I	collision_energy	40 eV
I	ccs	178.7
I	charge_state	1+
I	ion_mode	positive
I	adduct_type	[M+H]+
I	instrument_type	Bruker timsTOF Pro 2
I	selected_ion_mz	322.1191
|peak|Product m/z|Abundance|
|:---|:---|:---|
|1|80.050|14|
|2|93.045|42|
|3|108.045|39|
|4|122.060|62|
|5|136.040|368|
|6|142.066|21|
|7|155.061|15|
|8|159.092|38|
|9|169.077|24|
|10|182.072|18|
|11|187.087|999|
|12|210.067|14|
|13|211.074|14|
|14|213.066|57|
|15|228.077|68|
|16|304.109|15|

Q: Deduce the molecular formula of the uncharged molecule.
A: C18H15N3O3
Q: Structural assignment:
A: Cc1ccc(C(=O)Nc2ccc(Oc3ccccc3)nc2)c(=O)[nH]1
